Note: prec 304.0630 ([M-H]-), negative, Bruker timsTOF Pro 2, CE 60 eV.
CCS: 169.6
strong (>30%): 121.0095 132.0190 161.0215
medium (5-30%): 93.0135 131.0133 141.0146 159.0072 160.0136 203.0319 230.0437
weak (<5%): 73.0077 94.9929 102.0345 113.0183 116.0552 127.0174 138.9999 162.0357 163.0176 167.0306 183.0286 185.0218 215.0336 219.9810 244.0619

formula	C13H14F3NO2S
groups	amide, phenol, thioether, benzene ring, trifluoromethyl
smiles	C(F)(F)(F)c1cccc(C(=O)N2CCCSCC2)c1O
